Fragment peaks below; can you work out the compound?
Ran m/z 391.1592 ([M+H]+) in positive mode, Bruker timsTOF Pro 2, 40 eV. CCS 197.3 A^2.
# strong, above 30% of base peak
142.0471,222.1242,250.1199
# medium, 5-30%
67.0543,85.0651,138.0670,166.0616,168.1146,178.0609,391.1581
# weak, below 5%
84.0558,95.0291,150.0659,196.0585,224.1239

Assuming [M+H]+, what neutral mass results? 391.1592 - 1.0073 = 390.1519 Da.
Formula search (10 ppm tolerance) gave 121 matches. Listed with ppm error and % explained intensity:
C16H21F3N4O4 +1.1 ppm, 100%
C11H19FN10O5 -1.2 ppm, 100%
C19H20F2N4O3 +4.0 ppm, 100%
Explained-intensity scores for C19H20F2N4O3 and C16H21F3N4O4 are indistinguishable; the molecular formula is C19H20F2N4O3 (+4.0 ppm, RDBE 11).
Going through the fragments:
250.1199 C12H16N3O3+, loss of C7H5F2N
222.1242 C11H16N3O2+, loss of C8H5F2NO
196.0585 C10H8F2NO+, loss of C9H13N3O2
178.0609 C8H8N3O2+, loss of C11H13F2NO
166.0616 C7H8N3O2+, loss of C12H13F2NO
142.0471 C7H6F2N+, loss of C12H15N3O3
85.0651 C5H9O+, loss of C14H12F2N4O2
84.0558 C3H6N3+, loss of C16H15F2NO3
67.0543 C5H7+, loss of C14H14F2N4O3
Product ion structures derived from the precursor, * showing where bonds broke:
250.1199 *C(=O)CC(*)C(=O)Nc1cnn(CC2CCCO2)c1
196.0585 *C1CC(=O)N(c2ccc(F)cc2F)C1
142.0471 *CN(*)c1ccc(F)cc1F
85.0651 *CC1CCCO1
Verdict: 1-(2,4-difluorophenyl)-5-oxo-N-{1-[(oxolan-2-yl)methyl]-1H-pyrazol-4-yl}pyrrolidine-3-carboxamide, formula C19H20F2N4O3, SMILES c1(NC(=O)C2CC(=O)N(c3ccc(F)cc3F)C2)cnn(CC2CCCO2)c1.
